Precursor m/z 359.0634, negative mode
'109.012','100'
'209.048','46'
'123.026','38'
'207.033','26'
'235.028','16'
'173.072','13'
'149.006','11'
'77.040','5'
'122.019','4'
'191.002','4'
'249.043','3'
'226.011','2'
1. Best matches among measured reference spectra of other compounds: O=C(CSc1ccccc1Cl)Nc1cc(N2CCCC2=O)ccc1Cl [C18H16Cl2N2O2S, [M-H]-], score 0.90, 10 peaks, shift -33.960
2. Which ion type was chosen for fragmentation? [M-H]-
3. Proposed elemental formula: C18H17ClN2O2S
4. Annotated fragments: 209.048 C10H10ClN2O-; 123.026 C7H7S-; 109.012 C6H5S-
5. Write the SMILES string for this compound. O=C(CSc1ccccc1)Nc1cc(N2CCCC2=O)ccc1Cl
6. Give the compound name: N-[2-chloro-5-(2-oxopyrrolidin-1-yl)phenyl]-2-(phenylsulfanyl)acetamide
7. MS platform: Bruker timsTOF Pro 2
8. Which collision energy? 40 eV
9. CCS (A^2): 189.4
